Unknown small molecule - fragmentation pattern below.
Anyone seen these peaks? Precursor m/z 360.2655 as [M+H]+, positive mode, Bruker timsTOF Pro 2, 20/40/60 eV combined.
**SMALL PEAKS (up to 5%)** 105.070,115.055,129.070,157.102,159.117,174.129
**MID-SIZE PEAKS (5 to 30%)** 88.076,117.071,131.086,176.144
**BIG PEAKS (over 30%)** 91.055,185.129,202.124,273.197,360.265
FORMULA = C21H33N3O2
SMILES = CC(C)(CNC(=O)N1CCC(Cc2ccccc2)CC1)N1CCOCC1
